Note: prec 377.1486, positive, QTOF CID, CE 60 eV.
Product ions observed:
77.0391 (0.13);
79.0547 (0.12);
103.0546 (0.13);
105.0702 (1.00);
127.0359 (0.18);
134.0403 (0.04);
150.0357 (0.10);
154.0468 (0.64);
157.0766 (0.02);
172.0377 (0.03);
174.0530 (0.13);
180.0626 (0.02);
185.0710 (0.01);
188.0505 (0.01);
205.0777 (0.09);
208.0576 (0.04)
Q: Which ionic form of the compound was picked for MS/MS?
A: [M+H]+
Q: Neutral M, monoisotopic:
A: 376.1399
Q: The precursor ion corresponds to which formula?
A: C20H20F3N2O2+
Q: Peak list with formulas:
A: 205.0777 C11H10FN2O+, 174.0530 C8H7F3N+, 154.0468 C8H6F2N+, 127.0359 C7H5F2+, 105.0702 C8H9+, 103.0546 C8H7+, 79.0547 C6H7+, 77.0391 C6H5+
Q: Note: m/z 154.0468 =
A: C8H6F2N+
Q: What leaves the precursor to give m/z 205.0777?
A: C9H10F2O
Q: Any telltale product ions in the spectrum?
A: 77.0391 = phenyl
Q: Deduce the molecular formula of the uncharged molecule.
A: C20H19F3N2O2
Q: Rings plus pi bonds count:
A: 11
Q: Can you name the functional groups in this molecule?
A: amide, lactam, benzene ring, trifluoromethyl
Q: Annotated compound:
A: N-{2-oxo-1-[2-(trifluoromethyl)phenyl]pyrrolidin-3-yl}-2-phenylpropanamide
Q: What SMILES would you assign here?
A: CC(C(=O)NC1CCN(c2ccccc2C(F)(F)F)C1=O)c1ccccc1
